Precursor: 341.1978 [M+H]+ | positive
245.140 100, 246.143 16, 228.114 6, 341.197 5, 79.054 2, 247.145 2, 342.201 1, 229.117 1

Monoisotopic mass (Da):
340.1899
Possible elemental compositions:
C19H24N4O2 (+1.8 ppm), C9H22F2N10O2 (+2.9 ppm), C11H29ClN8S (-5.6 ppm), C12H29FN6S2 (+7.7 ppm), C12H29N4O5P (+8.7 ppm); 37 CHNOPSFCl formulas within 10 ppm
Elemental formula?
C19H24N4O2
Major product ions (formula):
245.140 C13H17N4O+, 228.114 C13H14N3O+
Inferred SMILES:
Cc1nc(C(=O)NC2C=CC(CO)C2)nn1-c1ccccc1C(C)C
Which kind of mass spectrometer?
Bruker timsTOF Pro 2
Collision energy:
20 eV
Collision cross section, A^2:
185.9
